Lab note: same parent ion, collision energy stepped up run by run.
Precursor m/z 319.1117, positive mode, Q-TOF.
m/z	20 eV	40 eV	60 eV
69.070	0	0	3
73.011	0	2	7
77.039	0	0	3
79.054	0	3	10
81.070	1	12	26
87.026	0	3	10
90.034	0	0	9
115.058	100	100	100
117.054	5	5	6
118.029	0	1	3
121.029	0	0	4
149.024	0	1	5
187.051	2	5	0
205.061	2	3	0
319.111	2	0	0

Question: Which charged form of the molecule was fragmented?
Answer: [M+H]+
Question: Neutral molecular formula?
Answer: C16H18N2O3S
Question: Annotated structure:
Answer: Cc1nnc(-c2cccc(C(=O)OCC3CCSCC3)c2)o1
